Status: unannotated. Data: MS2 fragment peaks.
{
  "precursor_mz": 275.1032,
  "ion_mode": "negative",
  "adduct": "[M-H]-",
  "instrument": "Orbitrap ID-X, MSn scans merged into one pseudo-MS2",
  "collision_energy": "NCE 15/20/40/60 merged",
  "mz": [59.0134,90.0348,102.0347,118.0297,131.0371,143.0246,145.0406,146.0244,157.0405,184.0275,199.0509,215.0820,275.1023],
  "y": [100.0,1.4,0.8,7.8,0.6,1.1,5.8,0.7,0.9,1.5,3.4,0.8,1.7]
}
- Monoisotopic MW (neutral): 276.1110
- Formula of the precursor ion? C14H15N2O4-
- Identify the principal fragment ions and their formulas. 199.0509 C11H7N2O2-, 145.0406 C8H5N2O-, 118.0297 C7H4NO-, 59.0134 C2H3O2-
- Propose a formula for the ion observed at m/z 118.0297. C7H4NO-
- To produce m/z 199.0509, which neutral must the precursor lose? C3H8O2
- Composition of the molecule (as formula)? C14H16N2O4
- Compute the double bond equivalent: 8
- How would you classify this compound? Benzopyrans / 1-benzopyrans
- Does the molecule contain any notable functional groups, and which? amide; alcohol; nitrile; benzene ring
- In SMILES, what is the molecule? CC(=O)N(O)C1c2cc(C#N)ccc2OC(C)(C)C1O
